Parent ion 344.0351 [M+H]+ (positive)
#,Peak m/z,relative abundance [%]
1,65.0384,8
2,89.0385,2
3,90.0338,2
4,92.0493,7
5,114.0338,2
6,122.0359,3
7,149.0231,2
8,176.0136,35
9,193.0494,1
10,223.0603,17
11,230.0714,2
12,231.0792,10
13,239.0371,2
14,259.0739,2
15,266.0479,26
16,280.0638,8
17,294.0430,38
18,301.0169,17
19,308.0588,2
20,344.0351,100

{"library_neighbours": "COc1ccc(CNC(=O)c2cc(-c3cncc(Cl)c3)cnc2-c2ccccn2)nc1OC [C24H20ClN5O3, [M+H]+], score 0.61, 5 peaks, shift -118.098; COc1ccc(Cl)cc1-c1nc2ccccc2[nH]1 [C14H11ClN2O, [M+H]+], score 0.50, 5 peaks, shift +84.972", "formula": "C17H11Cl2N3O", "rdbe": "13", "smiles": "c1cc2c(cc1Cl)c(Cl)c(-c1nc3ccccc3[nH]1)c(=O)n2C", "instrument": "Orbitrap ID-X, MSn scans merged into one pseudo-MS2", "collision_energy": "stepped or merged NCE 20/40/60/75"}
